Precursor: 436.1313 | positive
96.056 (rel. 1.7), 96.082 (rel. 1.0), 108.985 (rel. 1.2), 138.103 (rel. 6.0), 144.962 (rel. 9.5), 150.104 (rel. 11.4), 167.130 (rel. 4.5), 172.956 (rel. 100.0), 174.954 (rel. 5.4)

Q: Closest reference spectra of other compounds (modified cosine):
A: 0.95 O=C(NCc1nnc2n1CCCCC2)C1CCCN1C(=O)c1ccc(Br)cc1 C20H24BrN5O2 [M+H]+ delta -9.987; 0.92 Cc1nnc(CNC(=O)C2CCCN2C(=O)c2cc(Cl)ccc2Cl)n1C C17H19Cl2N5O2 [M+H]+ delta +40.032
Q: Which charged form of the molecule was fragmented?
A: [M+H]+
Q: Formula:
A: C20H23Cl2N5O2
Q: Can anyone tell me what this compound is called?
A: 1-(2,5-dichlorobenzoyl)-N-({5H,6H,7H,8H,9H-[1,2,4]triazolo[4,3-a]azepin-3-yl}methyl)pyrrolidine-2-carboxamide
Q: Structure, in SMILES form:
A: O=C(NCc1nnc2n1CCCCC2)C1CCCN1C(=O)c1cc(Cl)ccc1Cl
Q: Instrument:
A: Bruker timsTOF Pro 2
Q: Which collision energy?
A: 60 eV
Q: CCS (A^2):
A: 201.7
